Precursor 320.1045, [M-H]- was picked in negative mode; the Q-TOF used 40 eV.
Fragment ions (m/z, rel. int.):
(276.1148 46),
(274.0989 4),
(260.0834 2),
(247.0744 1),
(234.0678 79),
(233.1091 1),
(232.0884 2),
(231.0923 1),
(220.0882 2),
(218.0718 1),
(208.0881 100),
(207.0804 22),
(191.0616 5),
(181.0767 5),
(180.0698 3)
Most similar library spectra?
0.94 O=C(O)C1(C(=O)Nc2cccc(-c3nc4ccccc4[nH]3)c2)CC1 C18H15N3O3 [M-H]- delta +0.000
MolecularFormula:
C18H15N3O3
Canonical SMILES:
O=C(O)C1CC1C(=O)Nc1cccc(-c2nc3ccccc3[nH]2)c1
Which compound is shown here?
2-{[3-(1H-1,3-benzodiazol-2-yl)phenyl]carbamoyl}cyclopropane-1-carboxylic acid
